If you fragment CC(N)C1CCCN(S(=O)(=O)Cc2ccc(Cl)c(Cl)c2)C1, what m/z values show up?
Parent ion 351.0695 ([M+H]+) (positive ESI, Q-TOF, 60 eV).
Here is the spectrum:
S above 30% of base peak: 158.977 [C7H5Cl2+] | M 5-30%: 124.007 [C7H5Cl+] 123.000 [C7H4Cl+] 89.039 [C7H5+] | W below 5%: 132.961 99.000
CCS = 178.9
